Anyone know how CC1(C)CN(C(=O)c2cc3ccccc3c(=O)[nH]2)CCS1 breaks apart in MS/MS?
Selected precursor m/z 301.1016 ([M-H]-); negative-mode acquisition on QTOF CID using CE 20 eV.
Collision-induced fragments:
241.098 / 100
213.067 / 42
301.103 / 12
144.045 / 7
